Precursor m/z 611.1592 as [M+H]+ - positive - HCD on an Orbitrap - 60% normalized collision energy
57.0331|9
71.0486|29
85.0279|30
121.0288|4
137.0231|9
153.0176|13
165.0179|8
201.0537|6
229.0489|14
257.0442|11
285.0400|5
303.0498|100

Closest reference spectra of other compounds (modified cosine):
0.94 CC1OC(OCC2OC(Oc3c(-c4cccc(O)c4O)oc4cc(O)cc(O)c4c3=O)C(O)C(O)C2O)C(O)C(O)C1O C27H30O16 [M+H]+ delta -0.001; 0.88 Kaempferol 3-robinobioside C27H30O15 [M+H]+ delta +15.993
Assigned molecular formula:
C27H30O16
Indicative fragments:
153.0176 = flavonoid A-ring RDA ion (1,3A+)
Can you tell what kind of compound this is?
Flavonoid glycosides
NP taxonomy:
Shikimates and Phenylpropanoids > Flavonoids
Proposed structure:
CC1OC(OCC2OC(Oc3c(-c4ccc(O)c(O)c4)oc4cc(O)cc(O)c4c3=O)C(O)C(O)C2O)C(O)C(O)C1O
Common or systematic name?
RUTIN
